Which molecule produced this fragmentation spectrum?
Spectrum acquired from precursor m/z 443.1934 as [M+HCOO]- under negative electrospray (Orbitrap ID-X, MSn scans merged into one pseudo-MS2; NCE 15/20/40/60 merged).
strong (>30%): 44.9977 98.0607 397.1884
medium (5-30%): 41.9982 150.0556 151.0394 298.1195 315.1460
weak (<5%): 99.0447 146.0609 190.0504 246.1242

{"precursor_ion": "C22H27N4O6-", "neutral_losses": "CH2O2 (formic acid from the adduct) to 397.1884", "diagnostic_ions": "41.9982 = cyanate", "formula": "C21H26N4O4", "groups": "amide, methoxy, benzene ring, piperidine", "smiles": "COc1cccc(C(=O)NCC(=O)N2CCCCC2c2nnc(C3CCC3)o2)c1", "name": "N-{2-[2-(5-cyclobutyl-1,3,4-oxadiazol-2-yl)piperidin-1-yl]-2-oxoethyl}-3-methoxybenzamide"}
